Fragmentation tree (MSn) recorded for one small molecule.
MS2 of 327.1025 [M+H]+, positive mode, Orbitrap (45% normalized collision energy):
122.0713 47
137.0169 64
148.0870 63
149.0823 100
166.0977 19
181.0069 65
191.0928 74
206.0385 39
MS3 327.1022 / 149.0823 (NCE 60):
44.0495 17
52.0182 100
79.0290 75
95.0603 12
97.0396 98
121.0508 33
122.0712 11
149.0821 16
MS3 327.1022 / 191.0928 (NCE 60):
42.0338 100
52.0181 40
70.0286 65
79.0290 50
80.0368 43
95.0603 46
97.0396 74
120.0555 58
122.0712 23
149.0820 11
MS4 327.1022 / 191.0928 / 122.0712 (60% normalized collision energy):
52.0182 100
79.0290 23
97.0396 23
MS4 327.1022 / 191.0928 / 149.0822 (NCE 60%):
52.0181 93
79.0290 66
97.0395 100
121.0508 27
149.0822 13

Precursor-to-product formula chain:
C15H15N6OS+, minus C8H6N2OS gives C7H9N4+
C15H15N6OS+, minus C6H4N2S gives C9H11N4O+, minus C3H3NO gives C6H8N3+
C15H15N6OS+, minus C6H4N2S gives C9H11N4O+, minus C2H2O gives C7H9N4+
Which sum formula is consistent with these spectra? C15H14N6OS. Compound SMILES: O=C(c1nc2cnccc2s1)N1CCN(c2cnccn2)CC1.
